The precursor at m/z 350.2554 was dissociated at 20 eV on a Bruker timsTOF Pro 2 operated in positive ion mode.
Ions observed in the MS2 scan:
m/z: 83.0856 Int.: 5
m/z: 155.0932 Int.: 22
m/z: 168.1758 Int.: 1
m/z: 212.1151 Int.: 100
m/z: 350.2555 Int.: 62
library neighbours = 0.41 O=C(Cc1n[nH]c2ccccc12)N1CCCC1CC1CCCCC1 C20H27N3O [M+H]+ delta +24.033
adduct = [M+H]+
formula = C18H31N5O2
fragments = 212.1151 C8H14N5O2+, 155.0932 C6H11N4O+, 83.0856 C6H11+
name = 2-[(2-tert-butylcyclohexyl)amino]-N-{1-[(methylcarbamoyl)methyl]-1H-pyrazol-4-yl}acetamide
smiles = CNC(=O)Cn1cc(NC(=O)CNC2CCCCC2C(C)(C)C)cn1
